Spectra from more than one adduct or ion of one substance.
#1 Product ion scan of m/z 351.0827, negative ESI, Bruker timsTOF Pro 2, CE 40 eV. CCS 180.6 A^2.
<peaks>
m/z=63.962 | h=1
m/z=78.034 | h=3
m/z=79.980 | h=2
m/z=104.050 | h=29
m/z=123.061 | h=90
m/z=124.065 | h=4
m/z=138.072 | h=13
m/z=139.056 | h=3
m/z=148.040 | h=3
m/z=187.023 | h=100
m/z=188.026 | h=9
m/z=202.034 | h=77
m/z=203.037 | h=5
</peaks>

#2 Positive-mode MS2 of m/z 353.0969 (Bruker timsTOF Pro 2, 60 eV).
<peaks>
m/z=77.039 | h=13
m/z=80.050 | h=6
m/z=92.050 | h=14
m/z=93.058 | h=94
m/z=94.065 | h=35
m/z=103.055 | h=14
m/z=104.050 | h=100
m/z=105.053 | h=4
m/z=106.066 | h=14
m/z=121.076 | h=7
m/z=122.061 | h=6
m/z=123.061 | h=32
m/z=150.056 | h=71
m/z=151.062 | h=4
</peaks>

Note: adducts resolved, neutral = 352.0900 from 351.0827 as [M-H]-, 352.0896 from 353.0969 as [M+H]+.
Which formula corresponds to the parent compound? C16H17FN2O4S. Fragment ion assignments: from the [M-H]- precursor, 202.034 C8H9FNO2S-; 187.023 C8H8FO2S-; 148.040 C8H6NO2-; 123.061 C8H8F-; 104.050 C7H6N-. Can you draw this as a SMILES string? Cc1cc(S(=O)(=O)NC(Cc2ccncc2)C(=O)O)cc(C)c1F.
